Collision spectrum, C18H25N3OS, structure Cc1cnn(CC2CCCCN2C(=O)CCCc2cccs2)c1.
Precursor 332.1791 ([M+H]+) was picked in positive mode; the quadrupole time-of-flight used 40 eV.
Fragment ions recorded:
dominant	98.0966 [C6H12N+], 152.1076 [C9H14NO+], 250.1266 [C14H20NOS+]
intermediate	97.0106 [C5H5S+], 153.0375 [C8H9OS+], 252.1240
minor	111.0264 [C6H7S+], 125.0418 [C7H9S+], 135.0268 [C8H7S+], 166.1234 [C10H16NO+]
Collision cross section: 176.5
